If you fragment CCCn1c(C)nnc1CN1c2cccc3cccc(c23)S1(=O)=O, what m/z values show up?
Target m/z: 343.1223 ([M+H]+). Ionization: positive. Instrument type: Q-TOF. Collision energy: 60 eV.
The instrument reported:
{111.080, 100}, {127.055, 85} = C10H7+, {124.087, 74} = C6H10N3+, {97.064, 36}, {98.072, 29} = C4H8N3+, {96.056, 27} = C4H6N3+, {154.066, 27} = C11H8N+, {173.030, 13} = C10H7NS+, {172.022, 9} = C10H6NS+, {84.056, 8} = C3H6N3+, {140.050, 8} = C10H6N+, {115.055, 8}
Collision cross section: 177.1
